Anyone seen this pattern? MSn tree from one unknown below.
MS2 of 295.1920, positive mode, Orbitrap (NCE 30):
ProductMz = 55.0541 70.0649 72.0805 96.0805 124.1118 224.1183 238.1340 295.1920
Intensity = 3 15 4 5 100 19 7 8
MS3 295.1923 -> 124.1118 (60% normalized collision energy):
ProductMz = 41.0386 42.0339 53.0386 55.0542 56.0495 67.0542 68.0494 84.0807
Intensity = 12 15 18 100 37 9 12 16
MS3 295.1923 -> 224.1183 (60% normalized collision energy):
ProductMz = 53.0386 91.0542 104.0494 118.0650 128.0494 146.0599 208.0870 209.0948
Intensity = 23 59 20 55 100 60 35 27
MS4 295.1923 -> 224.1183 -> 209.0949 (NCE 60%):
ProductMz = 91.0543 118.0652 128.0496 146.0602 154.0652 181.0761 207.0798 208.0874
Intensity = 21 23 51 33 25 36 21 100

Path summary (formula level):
C18H23N4+ -(C10H9N3)-> C8H14N+
C18H23N4+ -(C4H9N)-> C14H14N3+ -(CH3)-> C13H11N3+
Q: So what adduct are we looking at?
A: [M+H]+
Q: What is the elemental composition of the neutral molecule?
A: C18H22N4
Q: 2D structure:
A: c1(-c2ccccc2)cnc(NC2CCN(C3CC3)CC2)cn1
Q: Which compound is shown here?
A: N-(1-cyclopropylpiperidin-4-yl)-5-phenylpyrazin-2-amine
